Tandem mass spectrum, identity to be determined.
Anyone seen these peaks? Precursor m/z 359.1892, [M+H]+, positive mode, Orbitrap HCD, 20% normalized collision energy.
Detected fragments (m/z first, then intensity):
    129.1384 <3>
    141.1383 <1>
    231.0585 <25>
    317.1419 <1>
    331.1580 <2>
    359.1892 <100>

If [M+H]+ is correct, the neutral compound is 359.1892 - 1.0073 = 358.1819 Da.
formula_candidates=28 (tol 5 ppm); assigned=C19H26N4OS; error=-2.3 ppm; rdbe=9
Formulas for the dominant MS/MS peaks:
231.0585 C12H11N2OS+, loss of C7H16N2
129.1384 C7H17N2+, loss of C12H10N2OS
Cleaved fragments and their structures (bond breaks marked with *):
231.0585 *C1CCN(C(=O)c2nccc3ccsc23)C1
129.1384 *N1CCN(C(C)C)CC1
Identified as CC(C)N1CCN(C2CCN(C(=O)c3nccc4ccsc34)C2)CC1 (molecular formula C19H26N4OS).
